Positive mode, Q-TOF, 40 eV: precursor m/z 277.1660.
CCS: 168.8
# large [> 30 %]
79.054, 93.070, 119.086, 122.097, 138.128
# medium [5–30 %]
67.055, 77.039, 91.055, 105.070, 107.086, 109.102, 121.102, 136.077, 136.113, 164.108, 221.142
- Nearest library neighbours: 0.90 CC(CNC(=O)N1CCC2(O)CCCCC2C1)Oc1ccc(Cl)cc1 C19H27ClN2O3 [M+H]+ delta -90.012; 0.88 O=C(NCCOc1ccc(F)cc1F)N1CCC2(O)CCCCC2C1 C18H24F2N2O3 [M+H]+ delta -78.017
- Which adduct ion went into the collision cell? [M+H-H2O]+
- Elemental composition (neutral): C14H22N4O3
- Identify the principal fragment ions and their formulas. 138.128 C9H16N+, 122.097 C8H12N+, 119.086 C9H11+, 109.102 C8H13+, 107.086 C8H11+, 93.070 C7H9+, 91.055 C7H7+, 79.054 C6H7+
- Calculate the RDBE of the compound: 6
- Putative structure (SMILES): Cc1nonc1CNC(=O)N1CCC2(O)CCCCC2C1
- Which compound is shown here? 4a-hydroxy-N-[(4-methyl-1,2,5-oxadiazol-3-yl)methyl]-decahydroisoquinoline-2-carboxamide
